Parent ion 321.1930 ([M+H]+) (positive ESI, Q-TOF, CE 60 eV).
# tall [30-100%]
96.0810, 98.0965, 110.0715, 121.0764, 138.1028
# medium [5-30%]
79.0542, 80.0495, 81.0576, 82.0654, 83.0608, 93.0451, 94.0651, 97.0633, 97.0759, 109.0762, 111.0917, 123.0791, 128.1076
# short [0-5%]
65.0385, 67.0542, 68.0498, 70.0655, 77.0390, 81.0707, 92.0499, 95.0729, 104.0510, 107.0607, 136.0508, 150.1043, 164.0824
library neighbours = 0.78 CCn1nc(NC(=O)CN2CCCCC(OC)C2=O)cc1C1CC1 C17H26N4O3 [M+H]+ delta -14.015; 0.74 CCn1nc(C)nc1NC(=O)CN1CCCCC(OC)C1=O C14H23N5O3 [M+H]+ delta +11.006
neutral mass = 320.1848
formula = C16H24N4O3
rdbe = 7
groups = amide; lactam; methoxy; pyrazole
smiles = N1(CC(=O)Nc2c3c(nn2C)CCC3)CCCCC(OC)C1=O
